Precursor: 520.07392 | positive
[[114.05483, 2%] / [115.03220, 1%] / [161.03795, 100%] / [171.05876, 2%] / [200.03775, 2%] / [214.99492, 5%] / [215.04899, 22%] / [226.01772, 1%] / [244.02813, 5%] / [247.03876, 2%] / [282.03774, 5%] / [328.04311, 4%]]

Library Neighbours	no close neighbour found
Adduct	[M+H]+
Formula	C16H21N7O7S3
Rdbe	10
Class	Organoheterocyclic compounds > Lactams > Beta lactams
Groups	carboxylic acid; amide; lactam; methoxy; primary amine; thioether
Smiles	COC1(NC(=O)CSCC(N)C(=O)O)C(=O)N2C(C(=O)O)=C(CSc3nnnn3C)CSC21
Name	Cefminox
Instrument	Orbitrap ID-X
Collision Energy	20% (normalized)
